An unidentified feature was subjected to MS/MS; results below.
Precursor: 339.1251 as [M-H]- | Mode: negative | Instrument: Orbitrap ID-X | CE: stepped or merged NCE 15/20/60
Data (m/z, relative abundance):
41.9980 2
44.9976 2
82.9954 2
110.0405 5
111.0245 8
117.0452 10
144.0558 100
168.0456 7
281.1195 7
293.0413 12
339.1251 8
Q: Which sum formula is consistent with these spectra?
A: C18H17FN4O2
Q: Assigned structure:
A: O=C(COc1ccc(F)cc1)NCCn1cc(-c2ccncc2)cn1
